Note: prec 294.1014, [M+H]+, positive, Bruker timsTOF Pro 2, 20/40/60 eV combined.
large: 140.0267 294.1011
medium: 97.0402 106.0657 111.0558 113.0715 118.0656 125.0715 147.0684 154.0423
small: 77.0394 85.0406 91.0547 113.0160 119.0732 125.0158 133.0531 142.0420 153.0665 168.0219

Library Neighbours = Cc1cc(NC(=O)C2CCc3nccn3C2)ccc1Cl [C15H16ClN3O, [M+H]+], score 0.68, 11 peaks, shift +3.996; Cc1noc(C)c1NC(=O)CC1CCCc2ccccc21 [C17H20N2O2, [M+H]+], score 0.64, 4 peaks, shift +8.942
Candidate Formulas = C10H9F2N9 (-2.6 ppm), C14H16ClN3O2 (+3.5 ppm), C20H11N3 (-4.0 ppm); 37 CHNOPSFCl formulas within 10 ppm
Formula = C14H16ClN3O2
Precursor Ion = C14H17ClN3O2+
Fragments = 154.0423 C8H9ClN+; 140.0267 C7H7ClN+; 125.0715 C6H9N2O+; 118.0656 C8H8N+; 113.0715 C5H9N2O+; 111.0558 C5H7N2O+; 106.0657 C7H8N+; 97.0402 C4H5N2O+
Smiles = CCn1cc(OCC(=O)Nc2cc(Cl)ccc2C)cn1
Name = N-(5-chloro-2-methylphenyl)-2-[(1-ethyl-1H-pyrazol-4-yl)oxy]acetamide
